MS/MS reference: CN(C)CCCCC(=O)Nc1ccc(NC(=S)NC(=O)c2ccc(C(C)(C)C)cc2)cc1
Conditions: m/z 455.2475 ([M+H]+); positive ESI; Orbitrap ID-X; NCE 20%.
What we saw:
455.247 / 12 C25H35N4O2S+
278.132 / 100 C14H20N3OS+
236.176 / 22 C13H22N3O+
233.075 / 4 C12H13N2OS+
128.107 / 3 C7H14NO+
